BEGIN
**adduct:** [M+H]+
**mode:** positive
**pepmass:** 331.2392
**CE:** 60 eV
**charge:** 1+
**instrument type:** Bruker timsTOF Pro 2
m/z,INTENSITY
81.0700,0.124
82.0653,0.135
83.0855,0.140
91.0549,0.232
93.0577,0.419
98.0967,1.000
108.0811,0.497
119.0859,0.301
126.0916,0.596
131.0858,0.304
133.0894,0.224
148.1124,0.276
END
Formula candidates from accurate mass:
C17H31FN2O3 (+0.2 ppm), C19H35ClO2 (-1.9 ppm), C20H30N2O2 (+3.6 ppm), C15H31ClN6 (+6.2 ppm), C15H28F2N6 (-7.4 ppm); 13 CHNOPSFCl formulas within 10 ppm
Neutral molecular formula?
C20H30N2O2
What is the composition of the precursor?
C20H31N2O2+
Which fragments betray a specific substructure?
91.0549 = benzyl/tropylium
Molecular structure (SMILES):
Cc1ccc(C)c(C2CN(C(=O)C3CCNC(C)C3)C(C)CO2)c1
